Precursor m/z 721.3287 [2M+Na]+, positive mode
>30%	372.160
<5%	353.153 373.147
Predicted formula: C19H24FNO4
Rings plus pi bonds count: 8
Which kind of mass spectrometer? Bruker timsTOF Pro 2
Energy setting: 20 eV
CCS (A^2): 279.8
